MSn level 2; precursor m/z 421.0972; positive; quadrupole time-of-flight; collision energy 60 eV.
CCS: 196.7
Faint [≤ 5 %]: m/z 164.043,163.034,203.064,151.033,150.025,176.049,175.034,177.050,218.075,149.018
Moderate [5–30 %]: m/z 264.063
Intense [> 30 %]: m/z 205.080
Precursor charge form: [M+H]+. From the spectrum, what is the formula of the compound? C19H18F2N4OS2. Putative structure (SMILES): Nc1nc(SCC(=O)Nc2c(F)cccc2F)nc2sc3c(c12)CCCCC3.
